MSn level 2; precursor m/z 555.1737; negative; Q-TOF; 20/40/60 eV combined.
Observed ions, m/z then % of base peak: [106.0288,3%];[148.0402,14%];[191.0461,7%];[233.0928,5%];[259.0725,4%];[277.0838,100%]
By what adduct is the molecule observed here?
[2M-H]-
Theoretical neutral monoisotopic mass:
278.0903
Anyone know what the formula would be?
C13H14N2O5
Give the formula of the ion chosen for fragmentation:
C26H27N4O10-
Q: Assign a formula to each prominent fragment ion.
277.0838 C13H13N2O5-, 259.0725 C13H11N2O4-, 233.0928 C12H13N2O3-, 191.0461 C9H7N2O3-, 148.0402 C8H6NO2-
Name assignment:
4-[(3-oxo-3,4-dihydro-2H-1,4-benzoxazin-7-yl)formamido]butanoic acid
Please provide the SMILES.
c1cc2c(cc1C(=O)NCCCC(=O)O)OCC(=O)N2
